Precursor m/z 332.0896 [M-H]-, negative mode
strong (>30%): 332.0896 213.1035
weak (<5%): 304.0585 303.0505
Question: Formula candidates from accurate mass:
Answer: C16H19N3OS2 (-0.2 ppm), C18H20ClNOS (+4.4 ppm), C9H16FN9S2 (+4.4 ppm), C11H14F3N7S (-4.4 ppm), C11H19F3NO5P (+4.8 ppm); 36 CHNOPSFCl formulas within 5 ppm
Question: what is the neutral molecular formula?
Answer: C16H19N3OS2
Question: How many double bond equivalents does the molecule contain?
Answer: 9
Question: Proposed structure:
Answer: CCSc1nnc(NC(=O)C2(c3ccccc3)CCCC2)s1
Question: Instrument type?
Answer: Orbitrap ID-X
Question: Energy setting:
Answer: NCE 20
